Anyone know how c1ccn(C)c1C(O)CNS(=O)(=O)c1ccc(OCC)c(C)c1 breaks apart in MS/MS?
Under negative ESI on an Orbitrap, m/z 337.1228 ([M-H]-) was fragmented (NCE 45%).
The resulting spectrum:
# mass;I(rel);assignment
41.9980;54;
63.9619;61;O2S-
107.0496;101;C7H7O-
121.0527;93;C7H7NO-
122.0366;106;
170.0034;245;C7H6O3S-
185.0142;359;C7H7NO3S-
198.0219;247;C8H8NO3S-
199.0424;1000;C9H11O3S-
214.0533;773;C9H12NO3S-
256.0638;227;C11H14NO4S-
